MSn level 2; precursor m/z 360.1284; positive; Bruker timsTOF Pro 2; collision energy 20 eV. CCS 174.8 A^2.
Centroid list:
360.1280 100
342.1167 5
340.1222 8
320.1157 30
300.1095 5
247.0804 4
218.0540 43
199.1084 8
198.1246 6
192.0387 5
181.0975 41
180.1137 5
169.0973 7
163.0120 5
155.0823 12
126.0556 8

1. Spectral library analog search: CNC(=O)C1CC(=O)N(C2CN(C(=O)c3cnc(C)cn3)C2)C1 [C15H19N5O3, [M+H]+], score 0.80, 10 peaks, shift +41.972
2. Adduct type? [M+H]+
3. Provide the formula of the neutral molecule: C14H16F3N5O3
4. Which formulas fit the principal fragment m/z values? 342.1167 C14H15F3N5O2+; 340.1222 C14H16F2N5O3+; 320.1157 C14H15FN5O3+; 300.1095 C14H14N5O3+; 218.0540 C8H7F3N3O+; 192.0387 C6H5F3N3O+; 181.0975 C9H13N2O2+; 169.0973 C8H13N2O2+
5. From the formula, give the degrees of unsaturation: 8
6. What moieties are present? amide; lactam; imidazole; trifluoromethyl
7. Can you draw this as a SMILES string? CNC(=O)C1CC(=O)N(C2CN(C(=O)c3nc[nH]c3C(F)(F)F)C2)C1
8. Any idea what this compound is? N-methyl-5-oxo-1-{1-[5-(trifluoromethyl)-1H-imidazole-4-carbonyl]azetidin-3-yl}pyrrolidine-3-carboxamide
